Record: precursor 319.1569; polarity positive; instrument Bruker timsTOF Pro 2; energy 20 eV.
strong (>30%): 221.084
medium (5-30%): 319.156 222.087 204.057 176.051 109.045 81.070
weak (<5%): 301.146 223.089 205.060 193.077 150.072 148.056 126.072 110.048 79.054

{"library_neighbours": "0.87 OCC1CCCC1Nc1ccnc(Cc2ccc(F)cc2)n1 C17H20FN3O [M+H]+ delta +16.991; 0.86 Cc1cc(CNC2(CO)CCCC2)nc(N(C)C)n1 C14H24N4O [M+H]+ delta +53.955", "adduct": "[M+H]+", "neutral_mass": "318.1492", "candidate_formulas": "C16H19FN4O2 (+1.3 ppm), C19H18N4O (+4.9 ppm), C18H22O5 (+9.1 ppm); 38 CHNOPSFCl formulas within 10 ppm", "formula": "C16H19FN4O2", "fragments": "221.084 C10H10FN4O+, 204.057 C10H7FN3O+, 109.045 C7H6F+, 81.070 C6H9+", "smiles": "c1(F)cccc(Cn2cc(C(=O)NC3(CCO)CCC3)nn2)c1"}
